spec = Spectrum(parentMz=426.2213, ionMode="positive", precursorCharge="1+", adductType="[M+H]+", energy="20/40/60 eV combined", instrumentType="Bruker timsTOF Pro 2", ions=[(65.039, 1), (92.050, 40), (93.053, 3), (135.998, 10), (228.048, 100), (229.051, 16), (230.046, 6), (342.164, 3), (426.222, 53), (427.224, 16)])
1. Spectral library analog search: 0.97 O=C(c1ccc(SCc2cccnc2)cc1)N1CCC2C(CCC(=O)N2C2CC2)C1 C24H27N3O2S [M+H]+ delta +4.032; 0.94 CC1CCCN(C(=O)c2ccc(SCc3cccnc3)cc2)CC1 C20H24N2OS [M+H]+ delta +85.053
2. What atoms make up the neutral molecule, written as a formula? C24H31N3O2S
3. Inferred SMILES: CC1CN(C(=O)C(C)(C)C)CC(C)N1C(=O)c1ccc(SCc2cccnc2)cc1
